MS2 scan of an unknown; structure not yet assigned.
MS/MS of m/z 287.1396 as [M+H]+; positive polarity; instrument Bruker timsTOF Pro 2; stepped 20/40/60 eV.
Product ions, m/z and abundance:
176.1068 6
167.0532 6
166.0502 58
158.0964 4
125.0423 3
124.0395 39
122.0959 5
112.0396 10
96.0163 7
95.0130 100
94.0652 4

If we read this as [M+H]+, the neutral should be 287.1396 - 1.0073 = 286.1323 Da.
Even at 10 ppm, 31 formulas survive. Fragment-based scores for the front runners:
C13H19FN2O4 -2.0 ppm, 95%
C16H18N2O3 +2.0 ppm, 93%
C10H19N6O2P +5.6 ppm, 93%
C13H22N2O3S -9.8 ppm, 96%
Equal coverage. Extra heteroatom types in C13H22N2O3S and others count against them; C16H18N2O3 stands (+2.0 ppm, RDBE 9).
The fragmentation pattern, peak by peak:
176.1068 C11H14NO+, loss of C5H5NO2
166.0502 C8H8NO3+, loss of C8H11N
124.0395 C6H6NO2+, loss of C10H13NO
112.0396 C5H6NO2+, loss of C11H13NO
95.0130 C5H3O2+, loss of C11H16N2O
Which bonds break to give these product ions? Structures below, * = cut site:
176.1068 *CCC(=O)Nc1cccc(CC)c1
166.0502 *C(=O)CCNC(=O)c1ccco1
124.0395 *CNC(=O)c1ccco1
112.0396 *NC(=O)c1ccco1
Formula C16H18N2O3 - structure CCc1cccc(NC(=O)CCNC(=O)c2ccco2)c1.
